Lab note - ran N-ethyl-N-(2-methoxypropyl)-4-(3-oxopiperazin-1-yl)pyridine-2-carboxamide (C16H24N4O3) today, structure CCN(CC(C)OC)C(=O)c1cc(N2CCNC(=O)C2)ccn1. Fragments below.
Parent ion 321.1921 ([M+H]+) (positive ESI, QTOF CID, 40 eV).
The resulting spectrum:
mz 148.088; abundance 6; ion C8H10N3+ / mz 176.083; abundance 100; ion C9H10N3O+ / mz 194.093; abundance 6 / mz 203.094; abundance 3; ion C10H11N4O+ / mz 261.135; abundance 8; ion C13H17N4O2+ / mz 289.166; abundance 15; ion C15H21N4O2+
